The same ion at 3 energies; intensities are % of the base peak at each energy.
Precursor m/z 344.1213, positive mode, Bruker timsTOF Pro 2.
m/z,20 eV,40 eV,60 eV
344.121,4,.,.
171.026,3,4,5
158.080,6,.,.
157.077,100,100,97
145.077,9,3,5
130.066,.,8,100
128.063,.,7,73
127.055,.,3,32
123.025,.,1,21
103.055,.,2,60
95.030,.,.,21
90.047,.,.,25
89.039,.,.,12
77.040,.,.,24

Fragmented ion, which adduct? [M+H]+. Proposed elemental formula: C18H15F2N3O2. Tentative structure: O=C(NCc1ccc(-n2cccn2)cc1)c1ccccc1OC(F)F.
